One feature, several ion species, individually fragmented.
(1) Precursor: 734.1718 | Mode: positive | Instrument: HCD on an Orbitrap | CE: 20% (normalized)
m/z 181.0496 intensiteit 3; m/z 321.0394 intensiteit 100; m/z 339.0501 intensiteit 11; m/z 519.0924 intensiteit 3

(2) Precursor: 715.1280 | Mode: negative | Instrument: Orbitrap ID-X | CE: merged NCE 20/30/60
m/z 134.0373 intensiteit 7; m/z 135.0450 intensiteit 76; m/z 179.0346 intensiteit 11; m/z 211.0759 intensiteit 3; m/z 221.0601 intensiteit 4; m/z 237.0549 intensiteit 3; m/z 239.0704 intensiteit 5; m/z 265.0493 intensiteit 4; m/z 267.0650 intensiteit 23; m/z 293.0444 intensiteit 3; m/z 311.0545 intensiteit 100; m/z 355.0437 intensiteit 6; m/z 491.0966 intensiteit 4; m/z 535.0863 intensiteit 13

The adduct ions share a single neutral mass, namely 716.1380 from 734.1718 as [M+NH4]+; 716.1353 from 715.1280 as [M-H]-.
Best-fit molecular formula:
C36H28O16
Propose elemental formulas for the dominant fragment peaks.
from the [M-H]- precursor, 535.0863 C27H19O12-; 311.0545 C17H11O6-; 267.0650 C16H11O4-; 179.0346 C9H7O4-; 135.0450 C8H7O2-
Which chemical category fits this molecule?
Phenylpropanoids and polyketides / 2-arylbenzofuran flavonoids
Suggested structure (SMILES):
O=C(C=Cc1cc(O)c2oc(-c3ccc(O)c(O)c3)c(C(=O)OC(Cc3ccc(O)c(O)c3)C(=O)O)c2c1)OC(Cc1ccc(O)c(O)c1)C(=O)O
Title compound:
Schizotenuin A
Genus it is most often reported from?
Lycopus
